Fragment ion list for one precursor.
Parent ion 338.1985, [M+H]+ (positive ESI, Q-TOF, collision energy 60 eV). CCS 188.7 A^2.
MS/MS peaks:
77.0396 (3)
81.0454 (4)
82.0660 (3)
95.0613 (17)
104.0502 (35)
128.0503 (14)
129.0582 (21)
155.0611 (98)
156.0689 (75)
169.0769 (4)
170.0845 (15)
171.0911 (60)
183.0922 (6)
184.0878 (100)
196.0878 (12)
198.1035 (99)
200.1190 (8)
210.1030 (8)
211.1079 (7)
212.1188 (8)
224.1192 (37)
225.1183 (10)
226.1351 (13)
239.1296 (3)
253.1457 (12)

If [M+H]+ is correct, the neutral compound is 338.1985 - 1.0073 = 337.1912 Da.
There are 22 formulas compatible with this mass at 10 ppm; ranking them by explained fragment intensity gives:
C19H23N5O +2.9 ppm, 89%
C11H27N7O3S +4.8 ppm, 57%
C16H24FN5O2 -0.5 ppm, 40%
C15H31NO5S -3.2 ppm, 40%
Since C19H23N5O explains more fragment intensity than any rival, it was chosen (+2.9 ppm, RDBE 11).
Assign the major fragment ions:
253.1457 C15H17N4+, loss of C4H7NO
226.1351 C14H16N3+, loss of C5H8N2O
224.1192 C14H14N3+, loss of C5H10N2O
198.1035 C12H12N3+, loss of C7H12N2O
196.0878 C12H10N3+, loss of C7H14N2O
184.0878 C11H10N3+, loss of C8H14N2O
156.0689 C10H8N2+, loss of C9H16N3O
155.0611 C10H7N2+, loss of C9H17N3O
95.0613 C5H7N2+, loss of C14H17N3O
The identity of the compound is O=C(CN1CCN(c2ccnc(-c3ccccc3)n2)CC1)NC1CC1, formula C19H23N5O.
